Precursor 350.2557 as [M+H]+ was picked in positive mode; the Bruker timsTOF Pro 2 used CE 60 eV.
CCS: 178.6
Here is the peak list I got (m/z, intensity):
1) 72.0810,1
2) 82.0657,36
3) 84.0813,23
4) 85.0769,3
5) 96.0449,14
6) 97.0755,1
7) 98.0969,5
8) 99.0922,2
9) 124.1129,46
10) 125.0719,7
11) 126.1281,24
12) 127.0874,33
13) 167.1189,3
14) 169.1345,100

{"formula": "C18H31N5O2", "rdbe": "6", "smiles": "CCCN1CCC(CNC(=O)N2CCN(Cc3cc(C)no3)CC2)C1", "name": "4-[(3-methyl-1,2-oxazol-5-yl)methyl]-N-[(1-propylpyrrolidin-3-yl)methyl]piperazine-1-carboxamide"}
